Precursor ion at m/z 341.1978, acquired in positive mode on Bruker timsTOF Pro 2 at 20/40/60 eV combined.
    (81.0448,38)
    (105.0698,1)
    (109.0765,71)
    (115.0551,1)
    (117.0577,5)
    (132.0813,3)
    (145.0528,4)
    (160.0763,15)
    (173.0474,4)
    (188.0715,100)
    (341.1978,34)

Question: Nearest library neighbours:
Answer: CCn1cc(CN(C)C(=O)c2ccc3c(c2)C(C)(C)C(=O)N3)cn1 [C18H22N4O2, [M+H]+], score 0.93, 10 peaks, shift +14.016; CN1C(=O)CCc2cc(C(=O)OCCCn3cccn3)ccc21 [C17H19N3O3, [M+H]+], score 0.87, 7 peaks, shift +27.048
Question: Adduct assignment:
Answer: [M+H]+
Question: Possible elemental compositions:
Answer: C19H24N4O2 (+1.8 ppm), C16H34ClO3P (-8.5 ppm), C16H25F5N2 (-9.6 ppm); 37 CHNOPSFCl formulas within 10 ppm
Question: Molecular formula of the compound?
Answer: C19H24N4O2
Question: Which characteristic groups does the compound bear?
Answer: amide, lactam, benzene ring, pyrazole
Question: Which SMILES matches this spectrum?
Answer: C(c1cnn(CC)c1)N(CC)C(=O)c1ccc2c(c1)C(C)(C)C(=O)N2
